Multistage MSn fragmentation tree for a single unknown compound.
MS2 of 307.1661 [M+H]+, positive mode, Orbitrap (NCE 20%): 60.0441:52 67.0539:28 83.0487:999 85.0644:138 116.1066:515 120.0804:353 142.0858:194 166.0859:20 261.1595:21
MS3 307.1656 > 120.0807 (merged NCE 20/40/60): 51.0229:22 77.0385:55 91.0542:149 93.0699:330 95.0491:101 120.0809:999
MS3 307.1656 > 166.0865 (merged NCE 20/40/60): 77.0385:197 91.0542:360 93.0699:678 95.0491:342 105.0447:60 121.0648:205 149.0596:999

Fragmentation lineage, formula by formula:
C16H23N2O4+ -(C8H13NO4)-> C8H10N+
C16H23N2O4+ -(C7H11NO2)-> C9H12NO2+
Formula: C16H22N2O4
Smiles: Cc1cccc(C(NC(=O)N(C)C2CCOCC2)C(=O)O)c1
